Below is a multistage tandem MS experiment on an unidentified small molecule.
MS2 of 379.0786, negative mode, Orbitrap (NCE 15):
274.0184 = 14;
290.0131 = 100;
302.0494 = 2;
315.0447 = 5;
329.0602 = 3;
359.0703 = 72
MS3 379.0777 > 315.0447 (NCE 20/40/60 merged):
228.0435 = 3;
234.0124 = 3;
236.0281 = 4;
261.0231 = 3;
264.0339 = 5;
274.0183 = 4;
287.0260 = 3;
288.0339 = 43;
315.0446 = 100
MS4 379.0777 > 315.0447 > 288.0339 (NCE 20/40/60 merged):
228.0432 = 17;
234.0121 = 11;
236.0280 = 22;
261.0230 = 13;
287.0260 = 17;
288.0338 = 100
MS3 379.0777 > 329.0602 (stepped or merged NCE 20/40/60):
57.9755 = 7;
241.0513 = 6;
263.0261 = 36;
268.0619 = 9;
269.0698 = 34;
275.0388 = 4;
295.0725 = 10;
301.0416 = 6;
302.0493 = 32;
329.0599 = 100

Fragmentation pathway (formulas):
C18H12FN6OS- -(C2H5FO)-> C16H7N6S- -(CHN)-> C15H6N5S-
Adduct	[M-H]-
Formula	C18H13FN6OS
Class	Organoheterocyclic compounds > Thiophenes > Aminothiophenes
Smiles	C1CN(c2sc(-c3ncn[nH]3)c(-c3ccc(C#N)cc3F)c2C#N)CCO1
